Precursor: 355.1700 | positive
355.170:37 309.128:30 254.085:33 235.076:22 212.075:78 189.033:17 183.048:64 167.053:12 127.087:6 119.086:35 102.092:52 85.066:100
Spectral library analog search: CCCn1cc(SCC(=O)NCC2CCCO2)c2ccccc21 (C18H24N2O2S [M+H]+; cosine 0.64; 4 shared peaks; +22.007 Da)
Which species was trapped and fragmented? [M+H]+
Provide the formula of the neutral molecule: C17H26N2O4S
Annotated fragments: 212.075 C10H14NO2S+, 183.048 C9H11O2S+, 85.066 C5H9O+
Degree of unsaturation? 6
Detected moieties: amide; sulfonamide; benzene ring
Proposed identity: N-(2-ethoxycyclopropyl)-3-(2,4,6-trimethylbenzenesulfonamido)propanamide
Which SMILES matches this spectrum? CCOC1CC1NC(=O)CCNS(=O)(=O)c1c(C)cc(C)cc1C
Instrument: Bruker timsTOF Pro 2
CE: 20 eV
